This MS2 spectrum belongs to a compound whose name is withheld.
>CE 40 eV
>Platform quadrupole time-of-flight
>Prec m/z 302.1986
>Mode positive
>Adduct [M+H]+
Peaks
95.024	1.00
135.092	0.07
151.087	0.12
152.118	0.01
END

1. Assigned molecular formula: C16H23N5O
2. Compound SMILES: Cn1cc(C2CCCN2C(=O)c2cnn(C(C)(C)C)c2)cn1
